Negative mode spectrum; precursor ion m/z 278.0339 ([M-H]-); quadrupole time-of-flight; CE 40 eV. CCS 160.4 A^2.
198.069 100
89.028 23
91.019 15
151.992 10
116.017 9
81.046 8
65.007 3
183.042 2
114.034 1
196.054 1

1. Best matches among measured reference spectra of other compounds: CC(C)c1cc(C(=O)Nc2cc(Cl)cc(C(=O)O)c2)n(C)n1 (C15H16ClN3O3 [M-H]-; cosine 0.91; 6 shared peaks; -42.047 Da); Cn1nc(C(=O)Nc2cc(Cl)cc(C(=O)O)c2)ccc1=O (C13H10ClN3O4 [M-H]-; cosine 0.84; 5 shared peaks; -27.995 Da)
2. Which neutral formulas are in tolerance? C12H10ClN3O3 (+0.4 ppm), C8H14ClF3NO2P (+3.2 ppm), C6H15Cl2N3O5 (+8.2 ppm), C10H9ClF3N3O (+9.1 ppm); 44 CHNOPSFCl formulas within 10 ppm
3. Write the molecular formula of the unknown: C12H10ClN3O3
4. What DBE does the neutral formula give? 9
5. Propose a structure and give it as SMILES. Cn1nccc1C(=O)Nc1cc(Cl)cc(C(=O)O)c1
